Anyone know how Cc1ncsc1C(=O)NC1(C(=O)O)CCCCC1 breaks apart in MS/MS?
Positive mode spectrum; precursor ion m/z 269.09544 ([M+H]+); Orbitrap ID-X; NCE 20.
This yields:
peak_mz,norm. int.,Ion
98.09636,17,C6H12N+
100.02160,2,C4H6NS+
126.00077,28,C5H4NOS+
223.08993,87,C11H15N2OS+
269.09523,100,C12H17N2O3S+
